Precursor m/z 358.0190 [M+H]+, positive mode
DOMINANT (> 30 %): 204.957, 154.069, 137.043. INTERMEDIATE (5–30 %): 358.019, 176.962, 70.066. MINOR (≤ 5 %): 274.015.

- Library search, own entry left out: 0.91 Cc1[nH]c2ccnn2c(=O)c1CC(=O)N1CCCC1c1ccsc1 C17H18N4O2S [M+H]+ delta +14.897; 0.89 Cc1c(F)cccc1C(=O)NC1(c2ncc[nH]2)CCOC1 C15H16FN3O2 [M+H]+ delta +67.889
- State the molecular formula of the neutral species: C14H13Cl2N3O2S
- Exercise: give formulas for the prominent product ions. 204.957 C6H3Cl2N2O2+, 154.069 C8H12NS+, 137.043 C8H9S+
- Telltale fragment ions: 70.066 = pyrrolinium (proline/pyrrolidine immonium)
- Compound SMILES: O=C(Cn1ncc(Cl)c(Cl)c1=O)N1CCCC1c1cccs1
- Instrument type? Bruker timsTOF Pro 2
- Collision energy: 20 eV
- CCS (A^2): 172.7
